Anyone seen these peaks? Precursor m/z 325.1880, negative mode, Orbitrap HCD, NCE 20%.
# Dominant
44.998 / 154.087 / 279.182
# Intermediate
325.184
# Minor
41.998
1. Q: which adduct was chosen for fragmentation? [M+HCOO]-
2. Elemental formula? C14H24N4O2
3. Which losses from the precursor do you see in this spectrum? CH2O2 (formic acid from the adduct) to 279.182
4. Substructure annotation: alcohol; urea; pyrazole
5. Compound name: 3-(3-ethyl-1-methyl-1H-pyrazol-4-yl)-1-[(1-hydroxycyclohexyl)methyl]urea
6. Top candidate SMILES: CCc1nn(C)cc1NC(=O)NCC1(O)CCCCC1
